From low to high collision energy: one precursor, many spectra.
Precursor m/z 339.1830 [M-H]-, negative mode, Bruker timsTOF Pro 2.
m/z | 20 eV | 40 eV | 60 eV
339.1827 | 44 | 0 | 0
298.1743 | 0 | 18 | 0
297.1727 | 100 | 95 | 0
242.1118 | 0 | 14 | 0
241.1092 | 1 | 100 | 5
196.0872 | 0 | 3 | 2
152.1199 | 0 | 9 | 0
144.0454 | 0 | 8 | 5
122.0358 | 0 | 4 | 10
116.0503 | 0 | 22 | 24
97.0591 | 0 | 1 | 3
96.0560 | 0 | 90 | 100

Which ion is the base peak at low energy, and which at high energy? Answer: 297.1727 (C17H21N4O-) and 96.0560 (C4H6N3-), respectively.
Q: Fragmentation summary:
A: 297.1727 C17H21N4O-; 241.1092 C13H13N4O-; 116.0503 C8H6N-; 96.0560 C4H6N3-
Q: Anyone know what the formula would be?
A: C19H24N4O2
Q: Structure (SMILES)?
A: CC(=O)N1c2ccccc2CC1C(=O)Nc1cc(C)nn1C(C)(C)C
Q: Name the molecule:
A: (2S)-1-acetyl-N-(1-tert-butyl-3-methyl-1H-pyrazol-5-yl)-2,3-dihydro-1H-indole-2-carboxamide
